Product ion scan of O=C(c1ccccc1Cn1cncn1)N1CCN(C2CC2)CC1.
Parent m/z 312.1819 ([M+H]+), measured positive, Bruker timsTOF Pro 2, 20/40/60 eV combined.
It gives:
91.0547|27 119.0497|43 132.0452|11 159.0562|12 160.0770|8 186.0673|44 243.1499|100 312.1832|25
